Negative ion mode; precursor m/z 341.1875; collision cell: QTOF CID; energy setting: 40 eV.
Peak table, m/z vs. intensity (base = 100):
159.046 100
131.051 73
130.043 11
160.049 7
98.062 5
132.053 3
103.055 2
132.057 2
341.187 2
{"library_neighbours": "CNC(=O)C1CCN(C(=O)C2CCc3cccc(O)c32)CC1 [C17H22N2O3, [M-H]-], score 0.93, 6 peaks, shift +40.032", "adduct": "[M-H]-", "formula": "C20H26N2O3", "fragments": "159.046 C10H7O2-, 131.051 C9H7O-, 130.043 C9H6O-", "smiles": "O=C(C1CCc2cccc(O)c21)N1CCC(N2CCCCC2=O)CC1"}
